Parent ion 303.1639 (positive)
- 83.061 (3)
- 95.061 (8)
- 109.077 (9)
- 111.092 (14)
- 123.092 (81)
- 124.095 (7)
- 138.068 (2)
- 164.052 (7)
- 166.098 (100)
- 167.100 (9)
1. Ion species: [M+H]+
2. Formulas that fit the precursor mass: C13H20F2N4O2 (+3.9 ppm), C15H26O4S (+4.8 ppm), C8H18F4N8 (-8.0 ppm), C18H20F2N2 (-9.4 ppm); 21 CHNOPSFCl formulas within 10 ppm
3. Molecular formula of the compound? C13H20F2N4O2
4. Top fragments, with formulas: 166.098 C8H12N3O+; 123.092 C7H11N2+; 111.092 C6H11N2+
5. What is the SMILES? CCc1nn(C)cc1CNC(=O)N1CCOC(C(F)F)C1
6. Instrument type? Bruker timsTOF Pro 2
7. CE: 40 eV
